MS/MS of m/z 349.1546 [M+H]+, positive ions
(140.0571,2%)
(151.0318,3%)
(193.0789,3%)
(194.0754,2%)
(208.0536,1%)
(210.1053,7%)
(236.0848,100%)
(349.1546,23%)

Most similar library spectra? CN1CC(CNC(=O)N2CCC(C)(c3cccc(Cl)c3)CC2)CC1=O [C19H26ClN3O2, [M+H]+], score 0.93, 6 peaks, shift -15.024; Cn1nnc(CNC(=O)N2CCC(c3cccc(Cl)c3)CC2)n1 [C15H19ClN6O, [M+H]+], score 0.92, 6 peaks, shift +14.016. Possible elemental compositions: C16H21ClN6O (+2.3 ppm), C20H25ClO3 (-5.5 ppm), C18H30Cl2S (+8.0 ppm); 66 CHNOPSFCl formulas within 10 ppm. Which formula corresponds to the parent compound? C16H21ClN6O. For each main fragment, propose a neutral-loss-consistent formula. 236.0848 C13H15ClNO+, 210.1053 C12H17ClN+, 151.0318 C9H8Cl+. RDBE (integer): 9. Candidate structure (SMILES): Cn1nnc(CNC(=O)N2CCC(C)(c3ccc(Cl)cc3)CC2)n1. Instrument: Bruker timsTOF Pro 2. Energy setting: 20 eV. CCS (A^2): 181.9.
